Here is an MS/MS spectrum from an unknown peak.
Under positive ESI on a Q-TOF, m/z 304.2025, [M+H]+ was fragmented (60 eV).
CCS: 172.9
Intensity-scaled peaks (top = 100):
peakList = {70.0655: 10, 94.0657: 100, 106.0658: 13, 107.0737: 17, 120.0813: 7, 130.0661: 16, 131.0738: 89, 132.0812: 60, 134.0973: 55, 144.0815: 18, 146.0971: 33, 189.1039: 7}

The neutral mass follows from [M+H]+ as 304.2025 - 1.0073 = 303.1952 Da.
10 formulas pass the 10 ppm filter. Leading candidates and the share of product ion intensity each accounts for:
C10H25N9S -0.5 ppm, 48%
C17H25N3O2 +1.8 ppm, 100%
C10H22FN9O +6.9 ppm, 70%
C15H24F3N3 +9.9 ppm, 48%
The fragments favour C17H25N3O2 (+1.8 ppm; RDBE 7).
Here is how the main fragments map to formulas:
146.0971 C10H12N+, loss of C7H14N2O2
134.0973 C9H12N+, loss of C8H14N2O2
132.0812 C9H10N+, loss of C8H16N2O2
131.0738 C9H9N+, loss of C8H17N2O2
94.0657 C6H8N+, loss of C11H18N2O2
Substructure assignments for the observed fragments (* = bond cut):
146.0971 *CCCC(*)c1cccc(C)n1
134.0973 *CCC(*)c1cccc(C)n1
132.0812 *CCC(*)c1cccc(C)n1
131.0738 *CCC(*)c1cccc(C)n1
The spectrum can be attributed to 2-(6-methylpyridin-2-yl)-N-[(oxan-3-yl)methyl]pyrrolidine-1-carboxamide, C17H25N3O2, C(=O)(NCC1CCCOC1)N1CCCC1c1cccc(C)n1.
